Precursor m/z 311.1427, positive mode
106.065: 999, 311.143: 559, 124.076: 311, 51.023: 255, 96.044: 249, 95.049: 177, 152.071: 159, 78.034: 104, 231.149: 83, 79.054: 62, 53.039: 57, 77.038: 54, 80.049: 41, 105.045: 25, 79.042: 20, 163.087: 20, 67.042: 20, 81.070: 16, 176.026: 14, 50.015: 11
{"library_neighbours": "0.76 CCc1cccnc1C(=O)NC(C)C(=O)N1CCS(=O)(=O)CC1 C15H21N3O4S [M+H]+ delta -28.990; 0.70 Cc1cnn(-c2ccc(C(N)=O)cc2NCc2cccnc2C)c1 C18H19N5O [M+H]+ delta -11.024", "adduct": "[M+H]+", "candidate_formulas": "C15H19F5O (-0.6 ppm), C15H22N2O3S (+1.0 ppm), C23H18O (-1.1 ppm), C14H24ClFO4 (+2.3 ppm), C10H23ClN6OS (+3.8 ppm); 20 CHNOPSFCl formulas within 5 ppm", "formula": "C15H22N2O3S", "fragments": "124.076 C7H10NO+; 106.065 C7H8N+; 51.023 C4H3+", "smiles": "CCc1cccnc1C(=O)N1CCCC(S(C)(=O)=O)CC1", "instrument": "Orbitrap ID-X, MSn scans merged into one pseudo-MS2", "collision_energy": "merged NCE 20/40/45/60"}
